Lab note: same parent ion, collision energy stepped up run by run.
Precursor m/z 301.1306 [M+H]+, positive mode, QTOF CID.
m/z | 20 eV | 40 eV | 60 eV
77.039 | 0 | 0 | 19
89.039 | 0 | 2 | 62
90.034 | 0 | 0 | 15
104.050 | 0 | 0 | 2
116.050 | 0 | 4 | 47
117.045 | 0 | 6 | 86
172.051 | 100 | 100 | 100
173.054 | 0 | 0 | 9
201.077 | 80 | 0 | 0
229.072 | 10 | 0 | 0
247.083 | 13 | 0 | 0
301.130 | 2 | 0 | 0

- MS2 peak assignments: 247.083 C11H11N4O3+; 229.072 C11H9N4O2+; 201.077 C10H9N4O+; 172.051 C9H6N3O+; 77.039 C6H5+
- Formula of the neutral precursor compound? C15H16N4O3
- Structure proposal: O=C(CNC(=O)c1cnn(-c2ccccc2)n1)OCC1CC1
